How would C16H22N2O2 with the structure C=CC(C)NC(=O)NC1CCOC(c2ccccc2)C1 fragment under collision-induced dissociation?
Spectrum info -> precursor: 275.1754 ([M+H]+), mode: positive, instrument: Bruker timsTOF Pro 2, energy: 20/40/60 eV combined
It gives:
tall: m/z 117.0705 [C9H9+] / 128.0627 [C10H8+] / 143.0862 [C11H11+]
medium: m/z 74.0603 [C3H8NO+] / 91.0546 [C7H7+] / 115.0547 [C9H7+] / 115.0873 [C5H11N2O+] / 127.0550 [C10H7+] / 171.1138 [C8H15N2O2+]
short: m/z 131.0860 [C10H11+] / 141.0699 [C11H9+] / 161.0975 [C11H13O+] / 275.1761 [C16H23N2O2+]
CCS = 164.9
